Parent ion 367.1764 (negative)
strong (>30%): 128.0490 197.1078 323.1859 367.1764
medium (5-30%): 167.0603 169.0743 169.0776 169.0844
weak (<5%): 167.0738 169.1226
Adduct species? [M-H]-
MolecularFormula: C20H24N4O3
Annotated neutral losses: CO2 (carbon dioxide) to 323.1859
Q: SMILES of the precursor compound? O=C(NCCCN1CCOC1=O)c1cc2ccccc2nc1N1CCCC1
Instrument: Bruker timsTOF Pro 2
Which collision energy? 20/40/60 eV combined
Collision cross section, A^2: 194.2
